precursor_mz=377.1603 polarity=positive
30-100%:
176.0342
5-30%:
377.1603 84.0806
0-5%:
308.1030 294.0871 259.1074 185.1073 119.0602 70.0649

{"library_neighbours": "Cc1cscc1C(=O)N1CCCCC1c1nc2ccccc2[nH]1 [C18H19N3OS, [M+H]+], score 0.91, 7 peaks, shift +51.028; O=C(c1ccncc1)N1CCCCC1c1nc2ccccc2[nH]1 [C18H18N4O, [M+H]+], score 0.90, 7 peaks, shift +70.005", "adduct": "[M+H]+", "candidate_formulas": "C21H20N4O3 (-1.4 ppm), C12H26ClFN4O6 (+1.4 ppm), C10H25FN6O6S (-2.7 ppm); 52 CHNOPSFCl formulas within 5 ppm", "formula": "C21H20N4O3", "fragments": "185.1073 C12H13N2+, 176.0342 C9H6NO3+, 119.0602 C7H7N2+, 84.0806 C5H10N+", "groups": "amide, lactam, benzene ring, piperidine, imidazole", "smiles": "O=C1COc2ccc(C(=O)N3CCCCC3c3nc4ccccc4[nH]3)cc2N1", "instrument": "Orbitrap ID-X", "collision_energy": "30% (normalized)"}
